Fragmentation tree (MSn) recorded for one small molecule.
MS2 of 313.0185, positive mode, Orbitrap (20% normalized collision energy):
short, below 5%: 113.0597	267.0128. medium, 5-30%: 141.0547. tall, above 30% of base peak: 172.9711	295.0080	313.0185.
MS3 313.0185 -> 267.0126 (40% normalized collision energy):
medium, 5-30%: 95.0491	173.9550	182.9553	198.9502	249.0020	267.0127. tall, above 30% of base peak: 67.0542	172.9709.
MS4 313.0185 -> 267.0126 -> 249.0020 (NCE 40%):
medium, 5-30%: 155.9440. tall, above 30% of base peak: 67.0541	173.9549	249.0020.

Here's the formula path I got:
C12H14BrN2O3+ -(CH2O2)-> C11H12BrN2O+ -(H2O)-> C11H10BrN2+
- In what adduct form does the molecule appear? [M+H]+
- Based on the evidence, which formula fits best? C12H13BrN2O3
- Annotated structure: c1(Br)ccc(NC(=O)C2CCC(C(=O)O)C2)nc1
